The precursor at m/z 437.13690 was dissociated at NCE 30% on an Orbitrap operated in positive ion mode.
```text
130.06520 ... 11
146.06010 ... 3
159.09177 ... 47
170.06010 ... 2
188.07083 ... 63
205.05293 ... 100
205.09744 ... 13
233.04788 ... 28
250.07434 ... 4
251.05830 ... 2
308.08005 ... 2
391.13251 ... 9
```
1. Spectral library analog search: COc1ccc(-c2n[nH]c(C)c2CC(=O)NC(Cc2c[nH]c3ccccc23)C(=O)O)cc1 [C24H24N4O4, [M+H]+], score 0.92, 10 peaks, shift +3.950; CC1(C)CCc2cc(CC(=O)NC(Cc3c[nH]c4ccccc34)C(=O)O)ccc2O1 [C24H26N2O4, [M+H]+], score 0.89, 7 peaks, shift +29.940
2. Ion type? [M+H]+
3. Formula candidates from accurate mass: C21H17FN6O4 (+0.2 ppm), C23H21ClN4O3 (-1.4 ppm), C17H26Cl2F4N2O2 (-2.6 ppm), C28H20O5 (-3.3 ppm); 130 CHNOPSFCl formulas within 5 ppm
4. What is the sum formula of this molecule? C23H21ClN4O3
5. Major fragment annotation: 233.04788 C12H10ClN2O+, 205.09744 C11H13N2O2+, 205.05293 C11H10ClN2+, 188.07083 C11H10NO2+, 159.09177 C10H11N2+
6. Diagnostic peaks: 159.09177 = tryptophan immonium; 130.06520 = indolylmethyl (quinolinium)
7. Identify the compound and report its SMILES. Cc1[nH]nc(-c2ccc(Cl)cc2)c1CC(=O)NC(Cc1c[nH]c2ccccc12)C(=O)O
